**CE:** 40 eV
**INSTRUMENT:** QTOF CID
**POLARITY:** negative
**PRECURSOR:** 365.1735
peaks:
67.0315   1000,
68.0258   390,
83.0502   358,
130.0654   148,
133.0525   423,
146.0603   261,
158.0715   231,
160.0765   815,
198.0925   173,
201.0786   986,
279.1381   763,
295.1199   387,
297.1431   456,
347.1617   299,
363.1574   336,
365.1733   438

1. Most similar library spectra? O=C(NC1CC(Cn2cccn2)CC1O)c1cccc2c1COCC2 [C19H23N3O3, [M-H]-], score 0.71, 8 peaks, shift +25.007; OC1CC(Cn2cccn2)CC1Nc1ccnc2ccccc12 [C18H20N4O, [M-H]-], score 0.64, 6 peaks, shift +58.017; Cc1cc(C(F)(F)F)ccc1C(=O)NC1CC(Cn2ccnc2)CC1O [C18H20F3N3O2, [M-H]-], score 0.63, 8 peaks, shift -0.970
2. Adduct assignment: [M-H]-
3. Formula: C19H22N6O2
4. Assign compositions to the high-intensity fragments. 347.1617 C19H19N6O-, 201.0786 C10H9N4O-, 160.0765 C10H10NO-, 158.0715 C9H8N3-, 146.0603 C9H8NO-, 83.0502 C5H7O-, 68.0258 C2H2N3-, 67.0315 C3H3N2-
5. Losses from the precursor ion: H2O (water) to 347.1617
6. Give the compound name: rac-N-[(1R,2R)-2-hydroxy-4-[(1H-pyrazol-1-yl)methyl]cyclopentyl]-4-[(1H-1,2,3-triazol-1-yl)methyl]benzamide
7. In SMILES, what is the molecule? O=C(NC1CC(Cn2cccn2)CC1O)c1ccc(Cn2ccnn2)cc1
